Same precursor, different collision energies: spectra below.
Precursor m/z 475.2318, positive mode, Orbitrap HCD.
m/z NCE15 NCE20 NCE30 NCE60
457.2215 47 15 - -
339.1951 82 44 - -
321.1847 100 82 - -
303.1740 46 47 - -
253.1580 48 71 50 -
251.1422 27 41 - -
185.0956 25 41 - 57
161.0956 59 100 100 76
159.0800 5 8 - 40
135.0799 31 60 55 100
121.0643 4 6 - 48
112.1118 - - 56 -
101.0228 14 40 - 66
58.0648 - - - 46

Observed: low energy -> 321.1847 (C22H25O2+) base peak; high energy -> 135.0799 (C9H11O+) base peak.
adduct: [M+H]+
fragments: 457.2215 C26H33O7+; 339.1951 C22H27O3+; 321.1847 C22H25O2+; 303.1740 C22H23O+; 253.1580 C18H21O+; 251.1422 C18H19O+; 185.0956 C13H13O+; 161.0956 C11H13O+
formula: C26H34O8
smiles: CC1CC2C(C(O)CC3(C)C2CCC3(O)C(=O)COC(=O)CCC(=O)O)C2(C)C=CC(=O)C=C12
name: Methylprednisolone hemisuccinate
